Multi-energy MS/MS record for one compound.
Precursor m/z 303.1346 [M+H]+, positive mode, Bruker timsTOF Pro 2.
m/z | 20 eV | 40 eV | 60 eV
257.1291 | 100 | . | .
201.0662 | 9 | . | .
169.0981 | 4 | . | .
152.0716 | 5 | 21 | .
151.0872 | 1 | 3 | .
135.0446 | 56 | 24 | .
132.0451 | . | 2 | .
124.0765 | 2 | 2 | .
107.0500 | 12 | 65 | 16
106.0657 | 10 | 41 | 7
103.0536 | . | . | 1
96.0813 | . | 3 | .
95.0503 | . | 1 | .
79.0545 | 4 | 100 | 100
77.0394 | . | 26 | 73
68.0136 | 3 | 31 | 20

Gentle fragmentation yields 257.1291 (C15H17N2O2+) as the main ion, while stronger fragmentation makes 79.0545 (C6H7+) the main ion.
1. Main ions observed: 257.1291 C15H17N2O2+, 152.0716 C8H10NO2+, 135.0446 C8H7O2+, 107.0500 C7H7O+, 106.0657 C7H8N+, 79.0545 C6H7+, 77.0394 C6H5+, 68.0136 C3H2NO+
2. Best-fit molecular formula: C16H18N2O4
3. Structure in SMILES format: CCC(C)c1cc(C(=O)NC(C(=O)O)c2ccccc2)on1
4. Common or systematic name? (2S)-2-{[3-(butan-2-yl)-1,2-oxazol-5-yl]formamido}-2-phenylacetic acid
